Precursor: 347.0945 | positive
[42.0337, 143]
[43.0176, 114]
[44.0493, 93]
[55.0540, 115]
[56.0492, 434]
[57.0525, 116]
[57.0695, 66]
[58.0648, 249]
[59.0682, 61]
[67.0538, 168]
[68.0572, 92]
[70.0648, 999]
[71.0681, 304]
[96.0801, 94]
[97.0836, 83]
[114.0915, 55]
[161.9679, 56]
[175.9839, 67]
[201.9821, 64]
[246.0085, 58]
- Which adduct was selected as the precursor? [M+H-H2O]+
- What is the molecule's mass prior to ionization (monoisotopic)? 364.0979
- Determine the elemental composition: C21H17ClN2O2
- Predicted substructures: amide, benzene ring, pyridine, aryl chloride
- Structure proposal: O=C(c1ccc(=O)n(Cc2ccccc2Cl)c1)N1CCc2ccccc21
- Instrument: Orbitrap ID-X
- Collision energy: NCE 60
